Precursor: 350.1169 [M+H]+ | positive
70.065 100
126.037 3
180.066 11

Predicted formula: C16H19N3O4S
Can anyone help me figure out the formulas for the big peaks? 180.066 C9H10NO3+, 70.065 C4H8N+
Do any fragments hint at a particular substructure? 70.065 = pyrrolinium (proline/pyrrolidine immonium)
Output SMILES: COc1cc(NC(=O)N2CCC(Oc3nccs3)C2)cc(OC)c1
MS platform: Orbitrap ID-X
Collision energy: NCE 60%
